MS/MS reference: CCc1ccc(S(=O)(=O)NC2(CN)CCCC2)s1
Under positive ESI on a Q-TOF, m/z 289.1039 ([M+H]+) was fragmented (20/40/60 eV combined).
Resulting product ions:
[77.0387, 22; 79.0543, 125; 81.0700, 392; 98.0967, 999; 289.1042, 40]
CCS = 167.7
